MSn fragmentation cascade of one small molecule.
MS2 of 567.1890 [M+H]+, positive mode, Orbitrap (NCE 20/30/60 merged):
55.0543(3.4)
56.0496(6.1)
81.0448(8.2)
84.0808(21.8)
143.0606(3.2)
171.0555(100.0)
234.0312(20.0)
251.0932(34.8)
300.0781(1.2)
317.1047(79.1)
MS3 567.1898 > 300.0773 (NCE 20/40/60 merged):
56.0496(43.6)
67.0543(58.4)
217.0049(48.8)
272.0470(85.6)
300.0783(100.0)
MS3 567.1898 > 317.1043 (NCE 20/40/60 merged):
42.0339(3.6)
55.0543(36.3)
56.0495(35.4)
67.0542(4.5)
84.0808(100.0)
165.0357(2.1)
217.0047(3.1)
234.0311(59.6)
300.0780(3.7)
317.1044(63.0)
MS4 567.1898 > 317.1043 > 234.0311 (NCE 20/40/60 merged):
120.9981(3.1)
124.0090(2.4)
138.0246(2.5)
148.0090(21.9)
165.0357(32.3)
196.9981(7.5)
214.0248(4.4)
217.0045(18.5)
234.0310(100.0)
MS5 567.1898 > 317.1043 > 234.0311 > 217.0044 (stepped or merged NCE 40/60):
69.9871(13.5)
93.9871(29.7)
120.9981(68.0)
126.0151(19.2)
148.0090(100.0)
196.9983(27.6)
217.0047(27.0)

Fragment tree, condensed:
C27H26F3N8OS+ -(C14H13N5O)-> C13H13F3N3S+
C27H26F3N8OS+ -(C14H10N4O)-> C13H16F3N4S+ -(C5H9N)-> C8H7F3N3S+ -(H3N)-> C8H4F3N2S+
Formula: C27H25F3N8OS
Smiles: N#Cc1cc2cc(CN3CCC(Nc4ncnc5sc(CC(F)(F)F)cc45)CC3)c(O)cc2n1Cc1cn[nH]c1
